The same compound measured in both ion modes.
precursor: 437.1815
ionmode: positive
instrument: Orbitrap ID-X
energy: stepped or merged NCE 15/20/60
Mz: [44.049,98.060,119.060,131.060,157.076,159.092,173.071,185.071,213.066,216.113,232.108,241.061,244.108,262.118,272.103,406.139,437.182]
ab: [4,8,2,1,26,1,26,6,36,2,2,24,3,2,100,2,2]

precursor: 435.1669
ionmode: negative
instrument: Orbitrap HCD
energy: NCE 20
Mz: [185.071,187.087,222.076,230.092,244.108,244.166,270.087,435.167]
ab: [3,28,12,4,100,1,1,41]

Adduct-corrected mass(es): 436.1742 from 437.1815 as [M+H]+; 436.1742 from 435.1669 as [M-H]-.
Deduce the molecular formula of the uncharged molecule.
C23H24N4O5
Q: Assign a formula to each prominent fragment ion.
from the [M-H]- precursor, 244.108 C13H14N3O2-; 230.092 C12H12N3O2-; 187.087 C11H11N2O-
Structure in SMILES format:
CCOC(=O)c1cccc(NC(=O)Cn2c(=O)c(CCC(=O)NC)nc3ccccc32)c1
Can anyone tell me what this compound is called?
ETHYL 3-(2-{3-[2-(METHYLCARBAMOYL)ETHYL]-2-OXO-1,2-DIHYDROQUINOXALIN-1-YL}ACETAMIDO)BENZOATE
